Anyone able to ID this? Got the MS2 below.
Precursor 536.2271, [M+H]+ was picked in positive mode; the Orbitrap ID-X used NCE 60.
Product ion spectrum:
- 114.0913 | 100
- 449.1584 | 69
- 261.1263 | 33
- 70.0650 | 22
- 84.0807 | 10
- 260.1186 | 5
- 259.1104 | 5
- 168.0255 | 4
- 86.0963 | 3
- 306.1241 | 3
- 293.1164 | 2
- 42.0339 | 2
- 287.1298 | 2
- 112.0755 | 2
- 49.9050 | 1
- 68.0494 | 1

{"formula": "C29H28F3N5O2", "smiles": "Cc1ccc(C(=O)Nc2cccc(C(F)(F)F)c2)cc1-c1ccc2nc(NCCN3CCOCC3)ncc2c1", "name": "AMG-47a"}
